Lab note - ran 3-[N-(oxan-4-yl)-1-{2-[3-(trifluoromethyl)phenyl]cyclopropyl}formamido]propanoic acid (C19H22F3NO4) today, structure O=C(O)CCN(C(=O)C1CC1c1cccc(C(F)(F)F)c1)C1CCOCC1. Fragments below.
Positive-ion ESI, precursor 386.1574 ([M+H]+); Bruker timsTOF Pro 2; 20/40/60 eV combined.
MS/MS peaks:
144.058/35,
165.052/27,
174.114/80,
193.047/54,
195.043/32,
213.053/100,
368.148/22,
386.159/26
CCS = 187.9
